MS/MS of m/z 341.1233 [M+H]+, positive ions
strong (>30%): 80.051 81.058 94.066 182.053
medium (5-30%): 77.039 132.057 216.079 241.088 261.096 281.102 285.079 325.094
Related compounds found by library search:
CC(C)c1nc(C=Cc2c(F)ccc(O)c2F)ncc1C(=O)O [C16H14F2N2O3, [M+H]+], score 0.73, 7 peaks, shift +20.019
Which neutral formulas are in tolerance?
C15H15F3N4O2 (+3.9 ppm), C13H23F2N2O2PS (-7.6 ppm), C16H21ClN2O4 (-8.7 ppm); 72 CHNOPSFCl formulas within 10 ppm
Neutral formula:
C15H15F3N4O2
Deduce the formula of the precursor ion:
C15H16F3N4O2+
Peak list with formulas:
325.094 C14H12F3N4O2+; 285.079 C14H10FN4O2+; 281.102 C15H13N4O2+
Structural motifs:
carboxylic acid, pyrazole, pyrimidine, trifluoromethyl
Give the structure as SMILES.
CC(C)c1nc(C=Cc2cc(C(F)(F)F)nn2C)ncc1C(=O)O
Name:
2-{2-[1-methyl-3-(trifluoromethyl)-1H-pyrazol-5-yl]ethenyl}-4-(propan-2-yl)pyrimidine-5-carboxylic acid
Which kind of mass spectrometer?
Bruker timsTOF Pro 2
Energy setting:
60 eV
CCS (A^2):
187.0
